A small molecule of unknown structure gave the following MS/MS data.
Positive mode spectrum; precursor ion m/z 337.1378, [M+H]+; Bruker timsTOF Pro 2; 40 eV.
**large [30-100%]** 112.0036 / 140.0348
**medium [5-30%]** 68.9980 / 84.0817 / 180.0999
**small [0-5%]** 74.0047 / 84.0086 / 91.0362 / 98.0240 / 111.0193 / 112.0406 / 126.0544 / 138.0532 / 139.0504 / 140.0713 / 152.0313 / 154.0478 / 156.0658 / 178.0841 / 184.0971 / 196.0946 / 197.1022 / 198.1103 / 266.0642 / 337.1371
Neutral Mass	336.1297
Precursor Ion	C14H20F3N2O4+
Fragments	180.0999 C8H13F3N+, 140.0348 C6H6NO3+, 84.0817 C5H10N+
Formula	C14H19F3N2O4
Rdbe	5
Groups	amide; morpholine; trifluoromethyl
Smiles	CCOc1cc(C(=O)N2CC(C)(C)OC(C)(C(F)(F)F)C2)on1
Name	4-(3-ethoxy-1,2-oxazole-5-carbonyl)-2,2,6-trimethyl-6-(trifluoromethyl)morpholine
